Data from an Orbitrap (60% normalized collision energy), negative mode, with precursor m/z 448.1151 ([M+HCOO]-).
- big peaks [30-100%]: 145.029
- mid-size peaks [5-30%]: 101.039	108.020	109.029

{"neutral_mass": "403.1168", "formula": "C22H17N3O5", "fragments": "109.029 C6H5O2-, 108.020 C4H2N3O-, 101.039 C8H5-", "rdbe": "16", "smiles": "O=C(Nc1cnn(CC2COc3ccccc3O2)c1)c1cc(=O)c2ccccc2o1"}
